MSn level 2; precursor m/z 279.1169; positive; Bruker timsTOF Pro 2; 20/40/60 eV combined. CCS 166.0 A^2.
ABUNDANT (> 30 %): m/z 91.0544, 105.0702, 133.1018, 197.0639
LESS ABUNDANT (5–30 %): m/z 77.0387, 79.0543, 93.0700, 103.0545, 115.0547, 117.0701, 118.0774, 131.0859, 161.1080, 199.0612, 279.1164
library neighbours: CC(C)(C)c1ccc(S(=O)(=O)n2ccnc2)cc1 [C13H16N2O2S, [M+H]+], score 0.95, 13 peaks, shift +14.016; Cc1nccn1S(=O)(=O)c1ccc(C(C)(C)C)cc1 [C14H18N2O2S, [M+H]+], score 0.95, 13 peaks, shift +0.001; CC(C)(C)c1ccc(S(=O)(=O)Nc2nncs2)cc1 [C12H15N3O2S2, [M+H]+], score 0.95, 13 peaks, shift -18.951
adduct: [M+H]+
formula: C14H18N2O2S
diagnostic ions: 77.0387 = phenyl
smiles: Cc1ccn(S(=O)(=O)c2ccc(C(C)(C)C)cc2)n1
